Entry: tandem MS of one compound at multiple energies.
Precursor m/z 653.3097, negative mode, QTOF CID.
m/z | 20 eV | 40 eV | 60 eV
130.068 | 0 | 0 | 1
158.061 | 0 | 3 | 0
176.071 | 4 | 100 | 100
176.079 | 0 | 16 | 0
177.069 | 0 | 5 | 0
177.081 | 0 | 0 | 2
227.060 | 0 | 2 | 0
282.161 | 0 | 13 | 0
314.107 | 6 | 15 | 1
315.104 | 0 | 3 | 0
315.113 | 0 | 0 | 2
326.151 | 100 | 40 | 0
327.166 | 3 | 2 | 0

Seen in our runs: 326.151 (C18H20N3O3-) tops the low-energy scan, 176.071 (C10H10NO2-) tops the high-energy scan.
Q: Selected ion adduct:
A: [2M-H]-
Q: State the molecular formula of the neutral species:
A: C18H21N3O3
Q: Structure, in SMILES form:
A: Cc1nn(C)c(C)c1CC(=O)N1Cc2ccccc2CC1C(=O)O
